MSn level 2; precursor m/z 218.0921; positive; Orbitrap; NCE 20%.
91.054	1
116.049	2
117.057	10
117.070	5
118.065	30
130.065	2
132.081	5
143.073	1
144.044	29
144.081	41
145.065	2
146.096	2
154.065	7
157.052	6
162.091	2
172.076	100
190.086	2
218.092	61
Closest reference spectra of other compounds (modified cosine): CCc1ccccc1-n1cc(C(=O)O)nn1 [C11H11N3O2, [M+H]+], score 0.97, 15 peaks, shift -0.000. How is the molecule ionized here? [M+H]+. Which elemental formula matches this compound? C11H11N3O2. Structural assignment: CCc1ccc(-n2cc(C(=O)O)nn2)cc1.
